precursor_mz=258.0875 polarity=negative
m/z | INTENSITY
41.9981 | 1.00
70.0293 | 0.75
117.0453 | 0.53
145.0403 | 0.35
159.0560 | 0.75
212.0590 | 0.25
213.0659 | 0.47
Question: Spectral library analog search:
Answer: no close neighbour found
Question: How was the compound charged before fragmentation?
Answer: [M-H]-
Question: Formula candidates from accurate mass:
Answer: C8H13F4N3O2 (+1.5 ppm), C11H15F2N3S (-2.7 ppm), C13H13N3O3 (-3.5 ppm), C7H18ClN3O5 (+4.9 ppm); 10 CHNOPSFCl formulas within 5 ppm
Question: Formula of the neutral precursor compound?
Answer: C13H13N3O3
Question: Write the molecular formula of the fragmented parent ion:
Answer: C13H12N3O3-
Question: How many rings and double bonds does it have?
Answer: 9
Question: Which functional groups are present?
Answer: lactam, imide, aniline nitrogen, benzene ring
Question: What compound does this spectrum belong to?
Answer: Lenalidomide
Question: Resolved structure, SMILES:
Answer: Nc1cccc2c1CN(C1CCC(=O)NC1=O)C2=O
Question: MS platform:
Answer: Orbitrap ID-X
Question: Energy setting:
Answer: 60% (normalized)
